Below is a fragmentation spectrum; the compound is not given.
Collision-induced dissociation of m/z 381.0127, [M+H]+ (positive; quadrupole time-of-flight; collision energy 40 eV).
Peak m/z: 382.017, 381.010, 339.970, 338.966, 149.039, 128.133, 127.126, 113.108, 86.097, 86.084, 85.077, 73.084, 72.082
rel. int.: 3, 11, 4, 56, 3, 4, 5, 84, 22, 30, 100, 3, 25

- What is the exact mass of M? 380.0042
- Which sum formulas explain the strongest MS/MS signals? 113.108 C6H13N2+, 86.084 C4H10N2+, 85.077 C4H9N2+
- Fragment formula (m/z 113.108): C6H13N2+
- Which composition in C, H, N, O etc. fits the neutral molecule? C12H17BrN2O5S
- Functional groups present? carboxylic acid; tertiary amine; sulfonamide; piperazine; furan; aryl bromide
- Enter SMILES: CC(C)N1CCN(S(=O)(=O)c2cc(C(=O)O)oc2Br)CC1
